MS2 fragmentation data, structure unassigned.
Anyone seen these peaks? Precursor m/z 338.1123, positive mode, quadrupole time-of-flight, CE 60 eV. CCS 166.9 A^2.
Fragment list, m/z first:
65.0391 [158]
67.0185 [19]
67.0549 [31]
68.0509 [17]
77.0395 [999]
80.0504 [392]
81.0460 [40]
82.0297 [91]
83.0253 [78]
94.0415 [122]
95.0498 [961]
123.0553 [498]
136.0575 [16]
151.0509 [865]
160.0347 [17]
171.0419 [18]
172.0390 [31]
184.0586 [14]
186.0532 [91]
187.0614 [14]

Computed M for [M+H]+: 338.1123 - 1.0073 = 337.1050
Candidates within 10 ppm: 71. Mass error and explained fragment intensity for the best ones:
C16H14F3N3O2 +3.6 ppm, 100%
C18H15N3O4 -3.7 ppm, 100%
C14H11N9O2 +4.3 ppm, 100%
Tied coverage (C16H14F3N3O2 / C18H15N3O4). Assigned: C16H14F3N3O2 | +3.6 ppm | RDBE 10
Here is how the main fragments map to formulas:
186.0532 C9H7F3N+, loss of C7H8N2O2
151.0509 C7H7N2O2+, loss of C9H8F3N
123.0553 C6H7N2O+, loss of C10H8F3NO
Putative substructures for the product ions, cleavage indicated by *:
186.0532 *N1CCCc2c1cc(F)c(F)c2F
151.0509 *C(=O)c1c(C)c(C)n[nH]c1=O
123.0553 *c1c(C)c(C)n[nH]c1=O
Result: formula C16H14F3N3O2, SMILES Cc1n[nH]c(=O)c(C(=O)N2CCCc3c2cc(F)c(F)c3F)c1C
